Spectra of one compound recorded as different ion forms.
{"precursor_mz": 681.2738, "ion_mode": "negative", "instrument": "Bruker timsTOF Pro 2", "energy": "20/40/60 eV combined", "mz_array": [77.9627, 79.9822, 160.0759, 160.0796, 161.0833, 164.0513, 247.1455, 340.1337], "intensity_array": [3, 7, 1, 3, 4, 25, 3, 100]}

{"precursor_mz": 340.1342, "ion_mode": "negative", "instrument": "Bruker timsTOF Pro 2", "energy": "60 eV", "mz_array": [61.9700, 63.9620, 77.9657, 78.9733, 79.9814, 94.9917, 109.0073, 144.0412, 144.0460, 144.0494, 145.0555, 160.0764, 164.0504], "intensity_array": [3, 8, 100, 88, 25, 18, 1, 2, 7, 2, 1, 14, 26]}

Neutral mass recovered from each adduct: 341.1405 from 681.2738 as [2M-H]-, 341.1415 from 340.1342 as [M-H]-.
formula	C15H23N3O4S
fragments	from the [M-H]- precursor, 160.0764 C10H10NO-, 94.9917 H3N2O2S-, 79.9814 H2NO2S-, 78.9733 HNO2S-, 77.9657 NO2S-
smiles	COc1ccccc1C(C)CC(=O)N1CCN(S(N)(=O)=O)CC1
